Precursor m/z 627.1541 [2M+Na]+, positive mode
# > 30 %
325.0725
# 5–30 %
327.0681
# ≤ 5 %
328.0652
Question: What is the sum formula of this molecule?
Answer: C16H15ClN2O2
Question: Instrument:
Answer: Bruker timsTOF Pro 2
Question: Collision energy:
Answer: 20 eV
Question: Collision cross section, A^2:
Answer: 286.1
